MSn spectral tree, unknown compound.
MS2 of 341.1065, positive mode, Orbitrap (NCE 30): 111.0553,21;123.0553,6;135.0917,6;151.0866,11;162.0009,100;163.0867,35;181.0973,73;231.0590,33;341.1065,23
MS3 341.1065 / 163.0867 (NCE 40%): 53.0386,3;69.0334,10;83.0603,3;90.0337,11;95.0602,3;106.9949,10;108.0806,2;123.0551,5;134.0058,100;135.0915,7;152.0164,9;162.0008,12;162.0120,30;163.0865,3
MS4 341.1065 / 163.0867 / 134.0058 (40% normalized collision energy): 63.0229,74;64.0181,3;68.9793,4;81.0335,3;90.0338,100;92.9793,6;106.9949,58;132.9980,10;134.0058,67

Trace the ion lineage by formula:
C17H17N4O2S+, minus C8H6N2OS gives C9H11N2O+
Adduct: [M+H]+
Formula: C17H16N4O2S
Name: 2-{[1-(1,3-benzothiazole-6-carbonyl)azetidin-3-yl]methyl}-6-methyl-2,3-dihydropyridazin-3-one
Smiles: Cc1ccc(=O)n(CC2CN(C(=O)c3ccc4ncsc4c3)C2)n1
